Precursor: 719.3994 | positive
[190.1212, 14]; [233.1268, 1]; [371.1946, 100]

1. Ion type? [2M+Na]+
2. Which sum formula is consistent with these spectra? C19H28N2O4
3. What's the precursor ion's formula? C38H56N4NaO8+
4. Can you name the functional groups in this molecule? methoxy; urea; furan
5. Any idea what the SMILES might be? COCC(NC(=O)N1CC2(CCC2)C1C1CCCO1)c1ccc(C)o1
6. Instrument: Bruker timsTOF Pro 2
7. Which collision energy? 60 eV
8. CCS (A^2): 278.1
